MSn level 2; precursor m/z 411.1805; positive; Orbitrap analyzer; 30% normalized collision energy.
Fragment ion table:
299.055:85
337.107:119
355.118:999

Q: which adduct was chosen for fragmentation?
[M+H-H2O]+
Which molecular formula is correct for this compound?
C24H28O7
Compound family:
Organoheterocyclic compounds > Benzopyrans > 1-benzopyrans
Structure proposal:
c1(OC)c(O)cc2oc3cc(O)c(CC=C(C)C)c(O)c3c(=O)c2c1CCC(C)(C)O
Assigned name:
Garcinone d
Reported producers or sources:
Garcinia mangostana, Garcinia morella, Garcinia dulcis, Cratoxylum cochinchinense
